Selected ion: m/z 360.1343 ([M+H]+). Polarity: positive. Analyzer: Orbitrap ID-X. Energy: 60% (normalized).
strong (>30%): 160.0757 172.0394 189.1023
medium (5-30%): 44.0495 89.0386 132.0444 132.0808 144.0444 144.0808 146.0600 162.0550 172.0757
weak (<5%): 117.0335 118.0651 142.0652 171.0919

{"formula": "C21H17N3O3", "smiles": "O=C(c1c[nH]c(=O)c2ccccc12)N1CCC2(C1)C(=O)Nc1ccccc12"}
